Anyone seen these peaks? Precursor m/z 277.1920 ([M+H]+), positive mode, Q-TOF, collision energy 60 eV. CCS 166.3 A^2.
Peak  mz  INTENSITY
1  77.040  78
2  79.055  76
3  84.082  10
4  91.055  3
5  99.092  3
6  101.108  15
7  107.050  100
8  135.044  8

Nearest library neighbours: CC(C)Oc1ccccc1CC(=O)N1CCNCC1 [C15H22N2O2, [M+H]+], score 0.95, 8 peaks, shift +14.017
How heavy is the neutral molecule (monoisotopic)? 276.1838
Determine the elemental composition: C16H24N2O2
Major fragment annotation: 107.050 C7H7O+; 101.108 C5H13N2+; 84.082 C5H10N+; 79.055 C6H7+; 77.040 C6H5+
Q: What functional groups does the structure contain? amide, secondary amine, benzene ring, piperazine
Tentative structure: C1CN(C(=O)Cc2ccccc2OC(C)C)C(C)CN1
